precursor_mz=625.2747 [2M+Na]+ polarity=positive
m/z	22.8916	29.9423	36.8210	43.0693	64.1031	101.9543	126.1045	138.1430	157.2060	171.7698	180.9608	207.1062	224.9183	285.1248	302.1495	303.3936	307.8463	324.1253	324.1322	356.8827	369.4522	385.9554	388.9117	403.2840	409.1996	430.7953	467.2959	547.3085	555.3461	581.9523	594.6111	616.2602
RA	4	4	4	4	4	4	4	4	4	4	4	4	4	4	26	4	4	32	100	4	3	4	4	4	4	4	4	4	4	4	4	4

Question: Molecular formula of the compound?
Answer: C16H19N3O3
Question: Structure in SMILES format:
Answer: Cc1noc(C23CCCC2CN(C(=O)c2cocc2C)C3)n1
Question: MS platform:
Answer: Bruker timsTOF Pro 2
Question: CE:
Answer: 40 eV
Question: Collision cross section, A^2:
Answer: 287.2
